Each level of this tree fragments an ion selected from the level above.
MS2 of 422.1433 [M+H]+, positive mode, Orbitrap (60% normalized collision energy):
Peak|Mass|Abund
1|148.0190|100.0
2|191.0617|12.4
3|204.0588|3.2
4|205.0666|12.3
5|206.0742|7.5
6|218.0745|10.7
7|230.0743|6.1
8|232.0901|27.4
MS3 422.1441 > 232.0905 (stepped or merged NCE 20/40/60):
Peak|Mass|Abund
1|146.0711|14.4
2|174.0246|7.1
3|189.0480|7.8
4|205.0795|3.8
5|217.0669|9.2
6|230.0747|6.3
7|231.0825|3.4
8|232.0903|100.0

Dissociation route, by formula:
C22H21FN5OS+ -(C10H7FN2O)-> C12H14N3S+
FORMULA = C22H20FN5OS
SMILES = c1(-c2ccc(N3CCN(C(=O)c4ccc(C#N)cc4F)CC3)nc2)nc(CC)cs1
NAME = 4-({4-[5-(4-ETHYL-1,3-THIAZOL-2-YL)-2-PYRIDYL]PIPERAZINO}CARBONYL)-3-FLUOROBENZONITRILE
